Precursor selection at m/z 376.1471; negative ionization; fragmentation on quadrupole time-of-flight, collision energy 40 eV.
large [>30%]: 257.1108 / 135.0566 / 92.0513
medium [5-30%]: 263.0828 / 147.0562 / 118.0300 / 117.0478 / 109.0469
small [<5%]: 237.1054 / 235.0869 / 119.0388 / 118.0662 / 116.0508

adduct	[M-H]-
fragments	263.0828 C16H11N2O2-, 257.1108 C15H14FN2O-, 135.0566 C7H7N2O-
formula	C22H20FN3O2
rdbe	14
smiles	O=C(Nc1ccccc1)Nc1ccc(C(=O)NCCc2ccccc2F)cc1
name	N-[2-(2-fluorophenyl)ethyl]-4-[(phenylcarbamoyl)amino]benzamide
